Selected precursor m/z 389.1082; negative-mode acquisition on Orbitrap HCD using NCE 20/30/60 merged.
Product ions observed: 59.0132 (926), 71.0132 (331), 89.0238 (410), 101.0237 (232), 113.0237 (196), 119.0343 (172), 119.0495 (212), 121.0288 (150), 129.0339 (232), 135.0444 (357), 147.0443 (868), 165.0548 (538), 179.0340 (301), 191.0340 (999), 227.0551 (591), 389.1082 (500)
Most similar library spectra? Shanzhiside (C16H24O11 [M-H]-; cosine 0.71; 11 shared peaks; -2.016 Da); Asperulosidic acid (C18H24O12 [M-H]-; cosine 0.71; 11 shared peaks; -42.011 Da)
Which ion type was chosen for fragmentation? [M-H]-
From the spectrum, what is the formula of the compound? C16H22O11
MS2 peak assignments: 191.0340 C10H7O4-; 147.0443 C9H7O2-; 59.0132 C2H3O2-
Which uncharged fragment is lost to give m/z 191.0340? C6H14O7
Are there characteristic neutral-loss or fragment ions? 59.0132 = acetate or sugar cross-ring ion
Identify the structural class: Lipids and lipid-like molecules / Prenol lipids
NP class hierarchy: Terpenoids; Monoterpenoids
Identify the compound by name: Monotropein
2D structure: OC1(CO)C=CC2C(C(=O)O)=COC(OC3OC(CO)C(O)C(O)C3O)C21
